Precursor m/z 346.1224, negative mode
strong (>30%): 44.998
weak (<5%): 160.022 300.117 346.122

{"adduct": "[M+HCOO]-", "neutral_mass": "301.1249", "candidate_formulas": "C14H21FNO3P (-0.4 ppm), C13H17F2N3O3 (+1.3 ppm), C16H19N3OS (-2.3 ppm), C10H18F3N3O4 (-2.5 ppm), C8H18ClF2N7O (+4.2 ppm); 16 CHNOPSFCl formulas within 5 ppm", "formula": "C16H19N3OS", "groups": "urea, pyridine, thiophene", "smiles": "O=C(NCc1ccnc(-c2ccsc2)c1)NC1CCCC1", "instrument": "Orbitrap ID-X, MSn scans merged into one pseudo-MS2", "collision_energy": "merged NCE 15/20/40/60"}
